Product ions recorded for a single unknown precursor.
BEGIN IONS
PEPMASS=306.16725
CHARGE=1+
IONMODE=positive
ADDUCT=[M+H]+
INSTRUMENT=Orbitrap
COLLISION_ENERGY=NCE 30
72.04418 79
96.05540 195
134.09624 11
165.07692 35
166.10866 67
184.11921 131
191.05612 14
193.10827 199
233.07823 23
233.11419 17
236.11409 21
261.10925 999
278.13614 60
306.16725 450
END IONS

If [M+H]+ is correct, the neutral compound is 306.16725 - 1.0073 = 305.1600 Da.
Accurate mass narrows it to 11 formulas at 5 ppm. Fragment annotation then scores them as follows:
C13H19N7O2 -0.2 ppm, 100%
C15H22F3NO2 -1.0 ppm, 64%
C13H27N3OS2 +1.4 ppm, 89%
Anyone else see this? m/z 184.11921 fits C7H14N5O+ from C13H19N7O2 but nothing from C13H27N3OS2.
The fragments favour C13H19N7O2 (-0.2 ppm; RDBE 8).
Observed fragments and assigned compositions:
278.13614 C11H16N7O2+, loss of ethylene (C2H4)
261.10925 C11H13N6O2+, loss of dimethylamine or ethylamine (C2H7N)
184.11921 C7H14N5O+, loss of C6H6N2O
166.10866 C7H12N5+, loss of C6H8N2O2
165.07692 C7H9N4O+, loss of C6H11N3O
Fragment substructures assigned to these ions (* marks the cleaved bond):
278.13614 *Oc1ccc(Oc2nc(N(C)C)nc(N(C)C)n2)nn1
184.11921 *Oc1nc(N(C)C)nc(N(C)C)n1
166.10866 *c1nc(N(C)C)nc(N(C)C)n1
Annotated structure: N-{4-(dimethylamino)-6-[(6-ethoxy-3-pyridazinyl)oxy]-1,3,5-triazin-2-yl}-N,N-dimethylamine (C13H19N7O2), CCOc1ccc(Oc2nc(N(C)C)nc(N(C)C)n2)nn1
